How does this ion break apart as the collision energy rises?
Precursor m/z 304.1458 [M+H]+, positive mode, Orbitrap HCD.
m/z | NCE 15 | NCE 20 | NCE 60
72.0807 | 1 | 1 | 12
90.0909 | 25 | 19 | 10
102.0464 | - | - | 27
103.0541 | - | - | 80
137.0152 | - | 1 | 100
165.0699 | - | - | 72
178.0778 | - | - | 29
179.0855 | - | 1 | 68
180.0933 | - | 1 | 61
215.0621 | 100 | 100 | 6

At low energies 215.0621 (C14H12Cl+) dominates the spectrum; 137.0152 (C8H6Cl+) does so at high energies.
1. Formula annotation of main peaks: 215.0621 C14H12Cl+; 180.0933 C14H12+; 179.0855 C14H11+; 178.0778 C14H10+; 165.0699 C13H9+; 137.0152 C8H6Cl+; 103.0541 C8H7+; 102.0464 C8H6+
2. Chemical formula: C18H22ClNO
3. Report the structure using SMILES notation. c1cccc(C(C)(OCCN(C)C)c2ccc(Cl)cc2)c1
4. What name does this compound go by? Chlorphenoxamine
